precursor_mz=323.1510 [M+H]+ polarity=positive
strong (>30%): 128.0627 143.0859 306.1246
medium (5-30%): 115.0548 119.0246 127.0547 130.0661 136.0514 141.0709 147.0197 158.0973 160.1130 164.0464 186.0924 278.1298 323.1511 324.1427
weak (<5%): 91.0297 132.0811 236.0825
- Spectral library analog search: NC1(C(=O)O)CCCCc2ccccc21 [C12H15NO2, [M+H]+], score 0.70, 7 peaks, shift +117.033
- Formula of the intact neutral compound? C18H18N4O2
- Formula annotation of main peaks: 306.1246 C18H16N3O2+; 278.1298 C17H16N3O+; 143.0859 C11H11+; 128.0627 C10H8+; 119.0246 C6H3N2O+
- Inferred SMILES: NC(=O)c1ccc(NC(=O)N2Cc3ccccc3C3(CC3)C2)cn1
- Instrument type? Bruker timsTOF Pro 2
- Which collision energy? 20/40/60 eV combined
- Collision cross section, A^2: 184.9
